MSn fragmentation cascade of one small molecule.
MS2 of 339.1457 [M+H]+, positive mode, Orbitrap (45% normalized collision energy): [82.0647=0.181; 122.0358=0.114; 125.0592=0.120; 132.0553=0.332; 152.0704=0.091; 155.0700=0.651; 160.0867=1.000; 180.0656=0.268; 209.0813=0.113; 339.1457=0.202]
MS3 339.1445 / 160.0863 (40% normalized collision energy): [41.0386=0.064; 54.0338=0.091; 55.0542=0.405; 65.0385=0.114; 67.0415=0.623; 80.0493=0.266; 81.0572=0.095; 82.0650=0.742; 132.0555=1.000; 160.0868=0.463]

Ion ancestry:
C18H19N4O3+, minus C9H9NO3 gives C9H10N3+
Which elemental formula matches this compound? C18H18N4O3
Annotated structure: COc1cc(NC(=O)c2ccc3nc(C4CC4)cn3n2)cc(OC)c1
